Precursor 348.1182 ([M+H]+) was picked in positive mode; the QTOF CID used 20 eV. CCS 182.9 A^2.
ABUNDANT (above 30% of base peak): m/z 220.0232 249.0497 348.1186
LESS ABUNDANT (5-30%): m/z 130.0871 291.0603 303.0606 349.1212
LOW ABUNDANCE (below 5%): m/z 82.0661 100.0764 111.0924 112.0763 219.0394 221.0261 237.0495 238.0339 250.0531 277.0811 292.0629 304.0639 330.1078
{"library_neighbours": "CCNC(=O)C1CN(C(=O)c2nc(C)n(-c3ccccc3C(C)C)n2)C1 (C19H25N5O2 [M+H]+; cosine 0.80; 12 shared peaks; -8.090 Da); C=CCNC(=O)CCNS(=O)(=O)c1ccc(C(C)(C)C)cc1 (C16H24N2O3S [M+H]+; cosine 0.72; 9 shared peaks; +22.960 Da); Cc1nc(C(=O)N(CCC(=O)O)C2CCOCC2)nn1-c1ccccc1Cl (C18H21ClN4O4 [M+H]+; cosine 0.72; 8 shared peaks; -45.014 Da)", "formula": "C17H18FN3O2S", "fragments": "291.0603 C14H12FN2O2S+; 249.0497 C12H10FN2OS+; 220.0232 C11H7FNOS+", "smiles": "CCNC(=O)C1CN(C(=O)c2csc(Cc3cccc(F)c3)n2)C1"}
